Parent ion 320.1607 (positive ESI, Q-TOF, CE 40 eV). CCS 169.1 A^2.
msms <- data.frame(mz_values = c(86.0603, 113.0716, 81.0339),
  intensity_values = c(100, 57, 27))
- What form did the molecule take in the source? [M+H]+
- Based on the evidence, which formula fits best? C16H21N3O4
- Identify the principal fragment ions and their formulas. 113.0716 C5H9N2O+; 86.0603 C4H8NO+; 81.0339 C5H5O+
- What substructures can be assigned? amide; morpholine; furan
- Proposed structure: CC(C)c1nnc(C2COCCN2C(=O)CCc2ccco2)o1
